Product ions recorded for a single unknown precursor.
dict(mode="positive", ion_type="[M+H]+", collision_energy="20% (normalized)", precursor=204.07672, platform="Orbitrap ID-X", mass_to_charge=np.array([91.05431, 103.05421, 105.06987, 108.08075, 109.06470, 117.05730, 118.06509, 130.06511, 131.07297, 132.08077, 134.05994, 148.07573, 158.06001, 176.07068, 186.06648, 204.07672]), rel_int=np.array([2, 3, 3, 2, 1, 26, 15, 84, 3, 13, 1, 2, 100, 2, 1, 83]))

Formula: C10H9N3O2
Smiles: Cc1cccc(-n2cc(C(=O)O)nn2)c1
